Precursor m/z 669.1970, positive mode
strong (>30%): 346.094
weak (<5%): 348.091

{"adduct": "[2M+Na]+", "formula": "C15H18ClN3O3", "instrument": "Bruker timsTOF Pro 2", "collision_energy": "40 eV", "ccs": "240.4"}
